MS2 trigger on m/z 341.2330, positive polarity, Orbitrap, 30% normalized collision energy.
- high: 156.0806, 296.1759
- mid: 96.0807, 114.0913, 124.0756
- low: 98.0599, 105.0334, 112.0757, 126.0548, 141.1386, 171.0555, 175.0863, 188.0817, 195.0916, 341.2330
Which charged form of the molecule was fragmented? [M+H]+. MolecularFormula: C20H28N4O. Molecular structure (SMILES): CN(C)C1CCCN(CC(=O)NCCc2cccc3cccnc23)C1.
